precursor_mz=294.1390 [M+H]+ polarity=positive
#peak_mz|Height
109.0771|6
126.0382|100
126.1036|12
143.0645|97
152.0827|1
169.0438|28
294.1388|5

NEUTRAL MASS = 293.1310
FORMULA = C13H19N5OS
FRAGMENTS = 169.0438 C7H9N2OS+, 143.0645 C6H11N2S+, 126.1036 C6H12N3+, 126.0382 C6H8NS+, 109.0771 C6H9N2+
SMILES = CCc1nc(CNC(=O)NCCc2cnn(C)c2)cs1
NAME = 3-[(2-ethyl-1,3-thiazol-4-yl)methyl]-1-[2-(1-methyl-1H-pyrazol-4-yl)ethyl]urea
INSTRUMENT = Bruker timsTOF Pro 2
COLLISION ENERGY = 20 eV
CCS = 161.8
